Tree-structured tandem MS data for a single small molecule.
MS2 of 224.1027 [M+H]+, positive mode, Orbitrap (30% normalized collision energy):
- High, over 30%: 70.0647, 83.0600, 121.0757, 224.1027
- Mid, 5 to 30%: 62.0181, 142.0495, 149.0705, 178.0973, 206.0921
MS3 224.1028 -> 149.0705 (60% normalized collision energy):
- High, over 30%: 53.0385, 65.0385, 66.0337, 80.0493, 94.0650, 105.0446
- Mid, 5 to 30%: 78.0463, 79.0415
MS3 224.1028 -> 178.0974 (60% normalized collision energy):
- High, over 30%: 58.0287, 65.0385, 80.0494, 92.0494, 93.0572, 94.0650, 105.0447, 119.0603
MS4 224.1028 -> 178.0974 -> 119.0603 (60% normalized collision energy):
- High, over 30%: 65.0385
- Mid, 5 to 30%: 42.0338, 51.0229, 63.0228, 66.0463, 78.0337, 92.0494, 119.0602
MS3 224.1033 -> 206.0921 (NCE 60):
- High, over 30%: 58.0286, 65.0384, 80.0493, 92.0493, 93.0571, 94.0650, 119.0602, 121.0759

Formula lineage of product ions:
C10H14N3O3+ -(C2H5NO2)-> C8H9N2O+
C10H14N3O3+ -(CH2O2)-> C9H12N3O+ -(C2H5NO)-> C7H7N2+
C10H14N3O3+ -(H2O)-> C10H12N3O2+
Formula	C10H13N3O3
Smiles	O=C1CC(C(=O)O)C(c2ccnn2C)N1C
